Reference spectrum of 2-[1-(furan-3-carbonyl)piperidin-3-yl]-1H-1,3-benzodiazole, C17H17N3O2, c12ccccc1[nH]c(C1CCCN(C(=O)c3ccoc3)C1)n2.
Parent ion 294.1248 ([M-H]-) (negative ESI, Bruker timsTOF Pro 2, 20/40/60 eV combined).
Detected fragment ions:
m/z|I(rel) %
130.0538|12
131.0616|22
143.0614|9
156.0684|2
171.0920|5
198.1035|4
200.1196|62
294.1249|100
